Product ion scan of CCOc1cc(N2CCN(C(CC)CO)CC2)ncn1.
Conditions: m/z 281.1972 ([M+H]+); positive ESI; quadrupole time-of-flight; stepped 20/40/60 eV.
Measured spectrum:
70.0655 | 2
94.0292 | 4
96.0450 | 2
109.0766 | 8
110.0721 | 5
111.0560 | 32
116.1078 | 8
137.0717 | 12
138.0670 | 72
164.0826 | 30
166.0982 | 56
181.1092 | 3
192.1137 | 10
209.1389 | 3
253.1664 | 4
281.1972 | 100
CCS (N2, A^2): 171.6
